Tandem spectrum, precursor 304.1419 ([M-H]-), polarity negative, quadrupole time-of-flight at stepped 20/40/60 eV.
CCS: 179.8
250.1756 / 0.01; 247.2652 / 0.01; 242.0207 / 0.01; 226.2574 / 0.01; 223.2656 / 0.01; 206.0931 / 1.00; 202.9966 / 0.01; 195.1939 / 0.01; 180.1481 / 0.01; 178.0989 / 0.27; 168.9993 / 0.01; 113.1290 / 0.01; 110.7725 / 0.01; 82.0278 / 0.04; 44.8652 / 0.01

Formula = C14H19N5O3
Fragments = 206.0931 C10H12N3O2-; 178.0989 C9H12N3O-
Rdbe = 8
Smiles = CCc1cc(C(=O)NC2COCC2Oc2cnn(C)c2)[nH]n1
